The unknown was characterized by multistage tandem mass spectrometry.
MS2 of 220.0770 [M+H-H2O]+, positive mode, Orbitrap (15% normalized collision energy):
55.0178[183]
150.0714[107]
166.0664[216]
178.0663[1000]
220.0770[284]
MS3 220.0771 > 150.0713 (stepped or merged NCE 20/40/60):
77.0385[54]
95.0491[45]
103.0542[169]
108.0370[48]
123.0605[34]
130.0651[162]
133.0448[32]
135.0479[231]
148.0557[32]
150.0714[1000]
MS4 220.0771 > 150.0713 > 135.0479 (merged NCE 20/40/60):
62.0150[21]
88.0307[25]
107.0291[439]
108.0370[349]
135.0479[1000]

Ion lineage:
C12H11FNO2+ -(C3H2O2)-> C9H9FN+ -(CH3)-> C8H6FN+
formula	C12H12FNO3
smiles	O=C(O)CCN1C(=O)CCc2cc(F)ccc21
